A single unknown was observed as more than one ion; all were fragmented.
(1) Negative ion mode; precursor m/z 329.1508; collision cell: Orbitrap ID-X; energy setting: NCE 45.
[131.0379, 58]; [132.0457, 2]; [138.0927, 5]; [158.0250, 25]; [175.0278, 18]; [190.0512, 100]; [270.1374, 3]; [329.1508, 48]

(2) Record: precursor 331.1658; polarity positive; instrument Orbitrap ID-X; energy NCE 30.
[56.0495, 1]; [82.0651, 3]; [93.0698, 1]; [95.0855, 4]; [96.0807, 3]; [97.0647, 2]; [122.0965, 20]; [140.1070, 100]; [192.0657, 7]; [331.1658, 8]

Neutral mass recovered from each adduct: 330.1581 from 329.1508 as [M-H]-; 330.1585 from 331.1658 as [M+H]+.
FORMULA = C18H22N2O4
FRAGMENTS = from the [M-H]- precursor, 190.0512 C10H8NO3-; 175.0278 C9H5NO3-; 158.0250 C9H4NO2-; 138.0927 C8H12NO-; 131.0379 C8H5NO-
NAME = methyl 5-[3-(piperidin-4-yl)propanamido]-1-benzofuran-2-carboxylate
SMILES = COC(=O)c1cc2cc(NC(=O)CCC3CCNCC3)ccc2o1
